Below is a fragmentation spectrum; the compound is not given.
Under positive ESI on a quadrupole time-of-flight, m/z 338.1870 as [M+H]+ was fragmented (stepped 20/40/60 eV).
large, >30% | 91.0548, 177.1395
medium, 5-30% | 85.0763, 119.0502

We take [M+H]+, so the intact neutral weighs 338.1870 - 1.0073 = 337.1797 Da.
Formula: C20H23N3O2, +2.1 ppm, RDBE 11 (one of 30 candidates at 10 ppm).
Taking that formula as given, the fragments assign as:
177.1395 C11H17N2+, loss of C9H7NO2
119.0502 C8H7O+, loss of C12H17N3O
91.0548 C7H7+, loss of C13H17N3O2; benzyl/tropylium
85.0763 C4H9N2+, loss of C16H15NO2
Answer: C20H23N3O2, O1CC(NC(=O)N2CCN(Cc3ccccc3)CC2)c2ccccc21
